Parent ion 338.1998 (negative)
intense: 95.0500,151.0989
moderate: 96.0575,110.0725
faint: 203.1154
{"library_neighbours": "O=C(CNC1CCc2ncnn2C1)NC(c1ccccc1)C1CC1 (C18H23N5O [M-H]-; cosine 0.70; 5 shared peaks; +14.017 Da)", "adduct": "[M-H]-", "candidate_formulas": "C16H26FN5O2 (+0.1 ppm), C19H25N5O (+3.4 ppm), C13H30FN5O2S (-9.9 ppm); 21 CHNOPSFCl formulas within 10 ppm", "formula": "C19H25N5O", "smiles": "Cc1nc2n(n1)CC(NC(=O)NCC1(C)Cc3ccccc3C1)CC2", "instrument": "Bruker timsTOF Pro 2", "collision_energy": "40 eV", "ccs": "191.9"}
